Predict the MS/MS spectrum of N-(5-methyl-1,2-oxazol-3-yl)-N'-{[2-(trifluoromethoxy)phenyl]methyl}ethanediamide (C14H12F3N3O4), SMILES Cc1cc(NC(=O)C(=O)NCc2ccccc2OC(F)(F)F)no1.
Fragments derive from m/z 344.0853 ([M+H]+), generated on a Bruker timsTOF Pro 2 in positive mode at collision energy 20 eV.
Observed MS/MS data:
mz_values <- c(99.0555, 109.0450, 125.0351, 175.0374, 192.0637, 299.0644, 344.0861)
intensity_values <- c(14, 7, 10, 100, 4, 8, 23)
